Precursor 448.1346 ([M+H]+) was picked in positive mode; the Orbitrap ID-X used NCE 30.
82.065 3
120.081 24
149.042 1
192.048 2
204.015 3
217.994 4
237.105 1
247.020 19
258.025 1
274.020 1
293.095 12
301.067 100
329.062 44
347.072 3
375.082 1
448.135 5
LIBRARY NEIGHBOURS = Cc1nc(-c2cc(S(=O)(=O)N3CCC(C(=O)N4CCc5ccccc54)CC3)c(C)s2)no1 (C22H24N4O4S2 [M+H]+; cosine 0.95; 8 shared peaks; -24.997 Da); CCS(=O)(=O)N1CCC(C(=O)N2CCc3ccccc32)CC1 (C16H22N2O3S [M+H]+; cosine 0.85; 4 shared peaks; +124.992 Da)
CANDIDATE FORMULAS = C23H26ClNO4S (+0.5 ppm), C18H23F2N3O6S (-0.5 ppm), C21H25N3O4S2 (-3.0 ppm); 126 CHNOPSFCl formulas within 5 ppm
FORMULA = C21H25N3O4S2
PRECURSOR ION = C21H26N3O4S2+
FRAGMENTS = 329.062 C13H17N2O4S2+; 301.067 C12H17N2O3S2+; 293.095 C14H17N2O3S+; 247.020 C8H11N2O3S2+; 217.994 C7H8NO3S2+; 120.081 C8H10N+
GROUPS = amide, sulfonamide, benzene ring, piperidine, thiophene
NAME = 5-{[4-(2,3-DIHYDRO-1H-INDOLE-1-CARBONYL)PIPERIDIN-1-YL]SULFONYL}-N,N-DIMETHYLTHIOPHENE-3-CARBOXAMIDE
SMILES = CN(C)C(=O)c1csc(S(=O)(=O)N2CCC(C(=O)N3CCc4ccccc43)CC2)c1
